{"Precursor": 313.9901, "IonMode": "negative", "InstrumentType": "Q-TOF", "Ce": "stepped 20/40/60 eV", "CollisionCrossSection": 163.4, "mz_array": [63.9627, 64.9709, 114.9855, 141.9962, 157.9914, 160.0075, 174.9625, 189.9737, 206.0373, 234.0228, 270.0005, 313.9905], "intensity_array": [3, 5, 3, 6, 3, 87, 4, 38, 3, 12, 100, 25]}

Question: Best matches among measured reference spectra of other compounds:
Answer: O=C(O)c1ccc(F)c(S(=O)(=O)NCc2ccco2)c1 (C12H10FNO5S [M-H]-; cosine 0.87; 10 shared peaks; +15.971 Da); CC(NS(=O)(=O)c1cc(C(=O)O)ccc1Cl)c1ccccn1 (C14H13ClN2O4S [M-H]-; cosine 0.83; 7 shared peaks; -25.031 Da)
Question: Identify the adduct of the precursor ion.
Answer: [M-H]-
Question: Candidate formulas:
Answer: C9H4F2N5O4P (+1.5 ppm), C12H10ClNO5S (+1.8 ppm), C8H9ClF2N3O4P (-4.3 ppm), C12H4F3NO6 (-5.4 ppm); 74 CHNOPSFCl formulas within 10 ppm
Question: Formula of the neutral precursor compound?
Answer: C12H10ClNO5S
Question: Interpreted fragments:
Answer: 270.0005 C11H9ClNO3S-, 234.0228 C11H8NO3S-, 189.9737 C6H5ClNO2S-, 174.9625 C6H4ClO2S-, 160.0075 C5H6NO3S-, 141.9962 C5H4NO2S-, 64.9709 HO2S-
Question: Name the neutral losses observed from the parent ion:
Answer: CO2 (carbon dioxide) to 270.0005
Question: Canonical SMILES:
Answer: O=C(O)c1ccc(Cl)c(S(=O)(=O)NCc2ccco2)c1
